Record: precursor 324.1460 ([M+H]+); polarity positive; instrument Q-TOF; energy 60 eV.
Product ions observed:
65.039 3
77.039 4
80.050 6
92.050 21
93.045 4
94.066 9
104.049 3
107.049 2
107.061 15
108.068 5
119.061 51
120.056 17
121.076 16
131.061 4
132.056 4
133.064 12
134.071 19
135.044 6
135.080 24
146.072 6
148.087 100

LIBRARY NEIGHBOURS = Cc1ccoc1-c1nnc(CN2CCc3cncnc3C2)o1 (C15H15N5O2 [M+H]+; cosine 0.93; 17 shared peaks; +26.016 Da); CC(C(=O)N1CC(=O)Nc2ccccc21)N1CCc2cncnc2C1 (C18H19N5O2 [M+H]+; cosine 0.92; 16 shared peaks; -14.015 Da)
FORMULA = C17H17N5O2
RDBE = 12
SMILES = COc1ccc(-c2nnc(CN3CCc4cncnc4C3)o2)cc1
